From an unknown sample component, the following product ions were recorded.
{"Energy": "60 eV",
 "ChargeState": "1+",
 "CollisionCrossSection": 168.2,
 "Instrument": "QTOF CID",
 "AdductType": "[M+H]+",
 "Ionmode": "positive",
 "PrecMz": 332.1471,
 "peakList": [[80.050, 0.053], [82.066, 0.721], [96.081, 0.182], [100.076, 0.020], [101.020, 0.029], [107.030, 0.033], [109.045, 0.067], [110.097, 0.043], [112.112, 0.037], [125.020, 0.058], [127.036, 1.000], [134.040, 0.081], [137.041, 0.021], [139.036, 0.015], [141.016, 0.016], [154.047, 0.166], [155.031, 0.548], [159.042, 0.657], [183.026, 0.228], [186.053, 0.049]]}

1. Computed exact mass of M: 331.1395
2. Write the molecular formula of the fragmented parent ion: C16H21F3NO3+
3. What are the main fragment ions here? 159.042 C8H6F3+, 96.081 C6H10N+, 82.066 C5H8N+
4. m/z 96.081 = C6H10N+
5. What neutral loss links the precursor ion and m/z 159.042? C8H15NO3
6. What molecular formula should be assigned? C16H20F3NO3
7. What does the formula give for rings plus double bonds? 6
8. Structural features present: carboxylic acid, alcohol, tertiary amine, benzene ring, piperidine, trifluoromethyl
9. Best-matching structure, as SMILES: N1(C(C(=O)O)c2ccccc2C(F)(F)F)CCC(O)(CC)CC1
